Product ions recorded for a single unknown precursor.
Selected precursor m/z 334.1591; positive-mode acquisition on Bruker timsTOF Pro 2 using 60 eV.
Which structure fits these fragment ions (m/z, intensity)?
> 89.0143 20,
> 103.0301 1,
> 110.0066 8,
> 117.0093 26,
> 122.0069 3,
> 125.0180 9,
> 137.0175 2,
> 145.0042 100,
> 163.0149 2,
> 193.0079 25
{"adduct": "[M+H]+", "formula": "C17H23N3O2S", "smiles": "CSc1[nH]c(=O)c(C(=O)NCC2(CC(C)C)CCC2)cc1C#N"}
